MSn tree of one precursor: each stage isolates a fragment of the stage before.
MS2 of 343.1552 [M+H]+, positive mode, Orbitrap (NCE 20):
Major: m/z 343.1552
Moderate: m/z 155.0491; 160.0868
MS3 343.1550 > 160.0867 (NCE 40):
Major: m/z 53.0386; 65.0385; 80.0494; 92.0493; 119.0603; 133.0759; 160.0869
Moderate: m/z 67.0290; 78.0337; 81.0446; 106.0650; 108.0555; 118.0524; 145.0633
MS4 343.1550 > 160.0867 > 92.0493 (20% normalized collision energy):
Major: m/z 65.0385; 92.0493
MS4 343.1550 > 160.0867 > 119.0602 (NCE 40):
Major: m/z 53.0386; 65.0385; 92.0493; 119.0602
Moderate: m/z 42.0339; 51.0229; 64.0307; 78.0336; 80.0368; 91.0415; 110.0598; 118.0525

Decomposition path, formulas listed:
C21H19N4O+ -(C12H9NO)-> C9H10N3+ -(C2H3N)-> C7H7N2+
1. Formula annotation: C21H18N4O
2. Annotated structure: c1nc2cc(C)nn2c2c1CN(C(=O)c1cccc3ccccc13)CC2
